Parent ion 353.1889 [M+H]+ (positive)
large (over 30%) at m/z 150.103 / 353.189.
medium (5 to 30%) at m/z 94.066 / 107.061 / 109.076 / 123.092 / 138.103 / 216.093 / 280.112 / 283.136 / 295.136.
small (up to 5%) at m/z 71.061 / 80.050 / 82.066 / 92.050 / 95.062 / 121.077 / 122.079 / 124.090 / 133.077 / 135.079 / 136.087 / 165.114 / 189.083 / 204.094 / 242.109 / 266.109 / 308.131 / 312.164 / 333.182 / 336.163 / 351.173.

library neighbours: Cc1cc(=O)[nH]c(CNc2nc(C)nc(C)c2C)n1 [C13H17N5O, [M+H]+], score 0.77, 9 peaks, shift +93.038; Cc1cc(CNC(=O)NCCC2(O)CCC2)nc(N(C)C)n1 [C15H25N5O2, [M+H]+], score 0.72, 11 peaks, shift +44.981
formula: C19H21FN6
precursor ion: C19H22FN6+
smiles: Cc1cc(CNc2ncc(C)c(-c3ccccc3F)n2)nc(N(C)C)n1
name: N-{[2-(dimethylamino)-6-methylpyrimidin-4-yl]methyl}-4-(2-fluorophenyl)-5-methylpyrimidin-2-amine
instrument: Bruker timsTOF Pro 2
collision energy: 40 eV
ccs: 181.4
